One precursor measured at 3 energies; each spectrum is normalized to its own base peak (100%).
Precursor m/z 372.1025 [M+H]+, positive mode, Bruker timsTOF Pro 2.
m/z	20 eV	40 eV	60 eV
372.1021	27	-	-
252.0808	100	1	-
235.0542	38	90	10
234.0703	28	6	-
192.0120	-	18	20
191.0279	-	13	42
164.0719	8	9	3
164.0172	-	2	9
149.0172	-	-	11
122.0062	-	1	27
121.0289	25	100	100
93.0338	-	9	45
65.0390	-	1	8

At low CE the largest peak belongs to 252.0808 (C11H14N3O2S+); by high CE, 121.0289 (C7H5O2+) is largest.
FRAGMENTS: 252.0808 C11H14N3O2S+; 235.0542 C11H11N2O2S+; 234.0703 C11H12N3OS+; 192.0120 C9H6NO2S+; 191.0279 C9H7N2OS+; 149.0172 C7H5N2S+; 122.0062 C6H4NS+; 121.0289 C7H5O2+
FORMULA: C18H17N3O4S
SMILES: Cc1oc(-c2cccs2)nc1C(=O)NCCNC(=O)c1ccc(O)cc1
